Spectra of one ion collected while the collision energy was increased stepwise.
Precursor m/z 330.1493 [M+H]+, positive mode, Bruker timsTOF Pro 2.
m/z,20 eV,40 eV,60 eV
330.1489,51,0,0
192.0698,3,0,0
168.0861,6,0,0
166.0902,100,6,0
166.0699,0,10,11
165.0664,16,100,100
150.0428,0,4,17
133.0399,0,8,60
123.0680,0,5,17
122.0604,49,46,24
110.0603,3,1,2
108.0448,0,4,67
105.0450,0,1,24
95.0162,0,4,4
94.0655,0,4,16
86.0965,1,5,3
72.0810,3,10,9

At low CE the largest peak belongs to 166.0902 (C6H16NO2S+); by high CE, 165.0664 (C8H9N2O2+) is largest.
Q: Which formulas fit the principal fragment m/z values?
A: 166.0902 C6H16NO2S+, 165.0664 C8H9N2O2+, 150.0428 C7H6N2O2+, 133.0399 C7H5N2O+, 123.0680 C7H9NO+, 122.0604 C7H8NO+, 108.0448 C6H6NO+, 105.0450 C6H5N2+
Q: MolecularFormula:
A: C14H23N3O4S
Q: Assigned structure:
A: CCN(C(=O)NCc1ccc(OC)nc1)C(C)CS(C)(=O)=O
Q: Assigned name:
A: 3-ethyl-3-(1-methanesulfonylpropan-2-yl)-1-[(6-methoxypyridin-3-yl)methyl]urea
